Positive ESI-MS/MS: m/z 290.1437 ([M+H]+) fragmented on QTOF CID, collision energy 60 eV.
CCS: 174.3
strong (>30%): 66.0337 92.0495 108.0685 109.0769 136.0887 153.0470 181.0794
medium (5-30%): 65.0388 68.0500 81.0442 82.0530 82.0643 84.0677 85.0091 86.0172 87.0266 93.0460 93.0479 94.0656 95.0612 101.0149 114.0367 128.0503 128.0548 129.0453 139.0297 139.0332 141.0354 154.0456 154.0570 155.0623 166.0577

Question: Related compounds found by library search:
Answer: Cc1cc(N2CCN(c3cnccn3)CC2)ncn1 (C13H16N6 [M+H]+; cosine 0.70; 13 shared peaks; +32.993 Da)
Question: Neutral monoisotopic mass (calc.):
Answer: 289.1361
Question: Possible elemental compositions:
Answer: C14H19N5S (+1.1 ppm), C13H21ClFN3O (+2.4 ppm), C16H20ClN3 (+6.4 ppm), C16H17F2N3 (-9.1 ppm); 19 CHNOPSFCl formulas within 10 ppm
Question: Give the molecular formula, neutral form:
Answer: C14H19N5S
Question: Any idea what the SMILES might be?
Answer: Cc1cc(N2CCN(c3nc(C)c(C)s3)CC2)ncn1
